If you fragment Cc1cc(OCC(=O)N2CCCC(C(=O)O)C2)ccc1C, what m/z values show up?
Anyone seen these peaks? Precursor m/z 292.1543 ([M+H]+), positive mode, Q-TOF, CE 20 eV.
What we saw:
|m/z|intensidade|atribuição|
|---|---|---|
|84.0809|6|C5H10N+|
|112.0756|6|C6H10NO+|
|128.0715|11|C6H10NO2+|
|130.0857|12|C6H12NO2+|
|135.0804|19|C9H11O+|
|142.0869|26|C7H12NO2+|
|152.0711|66|C8H10NO2+|
|170.0823|15|C8H12NO3+|
|218.1521|5||
|246.1512|16|C15H20NO2+|
|274.1443|39|C16H20NO3+|
|292.1554|100|C16H22NO4+|
